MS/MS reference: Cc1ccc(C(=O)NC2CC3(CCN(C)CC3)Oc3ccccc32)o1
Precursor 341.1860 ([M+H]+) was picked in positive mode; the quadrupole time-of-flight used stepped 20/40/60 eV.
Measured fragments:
strong (>30%): 216.139 341.187
medium (5-30%): 109.029 145.066 230.082
weak (<5%): 107.050 112.113 126.056 127.055 173.097
CCS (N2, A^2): 181.4
